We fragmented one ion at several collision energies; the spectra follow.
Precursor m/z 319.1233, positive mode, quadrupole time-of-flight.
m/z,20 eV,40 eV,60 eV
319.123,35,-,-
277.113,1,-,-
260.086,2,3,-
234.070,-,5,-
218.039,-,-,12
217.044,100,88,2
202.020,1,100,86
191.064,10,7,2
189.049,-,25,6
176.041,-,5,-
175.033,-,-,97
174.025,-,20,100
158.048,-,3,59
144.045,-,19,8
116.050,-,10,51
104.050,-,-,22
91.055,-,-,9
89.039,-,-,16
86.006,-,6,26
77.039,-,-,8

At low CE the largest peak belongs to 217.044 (C11H9N2OS+); by high CE, 174.025 (C9H6N2S+) is largest.
Ionized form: [M+H]+. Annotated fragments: 218.039 C10H8N3OS+; 217.044 C11H9N2OS+; 202.020 C10H6N2OS+; 191.064 C10H11N2S+; 189.049 C10H9N2S+; 175.033 C9H7N2S+; 174.025 C9H6N2S+. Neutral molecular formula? C15H18N4O2S. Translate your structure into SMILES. CSc1ncc(C(=O)NCCNC(C)=O)n1-c1ccccc1.
